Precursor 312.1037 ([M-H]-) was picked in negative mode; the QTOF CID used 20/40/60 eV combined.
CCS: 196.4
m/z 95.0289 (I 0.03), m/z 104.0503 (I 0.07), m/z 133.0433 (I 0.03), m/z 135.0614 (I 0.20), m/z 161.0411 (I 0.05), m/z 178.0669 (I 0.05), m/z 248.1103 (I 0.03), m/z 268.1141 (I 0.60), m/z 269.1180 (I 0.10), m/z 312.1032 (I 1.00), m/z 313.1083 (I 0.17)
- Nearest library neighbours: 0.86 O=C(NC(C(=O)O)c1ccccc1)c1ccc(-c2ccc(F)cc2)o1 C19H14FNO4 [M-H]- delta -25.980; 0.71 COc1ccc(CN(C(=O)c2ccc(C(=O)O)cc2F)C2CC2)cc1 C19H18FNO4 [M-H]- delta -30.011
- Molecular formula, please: C18H16FNO3
- Looking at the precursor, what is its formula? C18H15FNO3-
- What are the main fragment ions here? 268.1141 C17H15FNO-, 178.0669 C10H9FNO-, 161.0411 C10H6FO-, 135.0614 C9H8F-, 104.0503 C7H6N-, 95.0289 C6H4F-
- What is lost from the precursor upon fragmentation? CO2 (carbon dioxide) to 268.1141
- Top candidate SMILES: c1cc(CNC(=O)C2CC2c2ccc(F)cc2)cc(C(=O)O)c1
- Known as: 3-({[2-(4-fluorophenyl)cyclopropyl]formamido}methyl)benzoic acid
